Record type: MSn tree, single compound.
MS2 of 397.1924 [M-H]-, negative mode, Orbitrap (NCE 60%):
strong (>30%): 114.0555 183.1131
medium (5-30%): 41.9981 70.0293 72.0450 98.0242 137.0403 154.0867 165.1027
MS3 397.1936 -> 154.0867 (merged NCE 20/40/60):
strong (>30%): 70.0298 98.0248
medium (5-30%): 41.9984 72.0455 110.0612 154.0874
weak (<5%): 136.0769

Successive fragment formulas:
C23H26FN2O3- -(C15H14FNO)-> C8H12NO2-
FORMULA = C23H27FN2O3
SMILES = CC(O)(CNC(=O)C1CCCN(C(=O)Cc2ccccc2)C1)c1ccc(F)cc1
